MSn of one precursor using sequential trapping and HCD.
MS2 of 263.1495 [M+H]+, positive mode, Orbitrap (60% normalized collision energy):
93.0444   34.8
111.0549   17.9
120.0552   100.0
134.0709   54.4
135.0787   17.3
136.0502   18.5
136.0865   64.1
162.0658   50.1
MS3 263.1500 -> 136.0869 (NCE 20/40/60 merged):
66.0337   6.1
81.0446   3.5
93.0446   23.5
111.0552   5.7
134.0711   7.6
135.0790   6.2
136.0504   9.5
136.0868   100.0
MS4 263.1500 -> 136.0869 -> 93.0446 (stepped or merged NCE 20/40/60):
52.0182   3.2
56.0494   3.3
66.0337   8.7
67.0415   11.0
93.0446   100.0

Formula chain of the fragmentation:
C13H19N4O2+ -(C6H9NO2)-> C7H10N3+ -(C2H5N)-> C5H5N2+
{"formula": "C13H18N4O2", "smiles": "O=C(Nc1cccnc1N1CCOCC1)NC1CC1"}
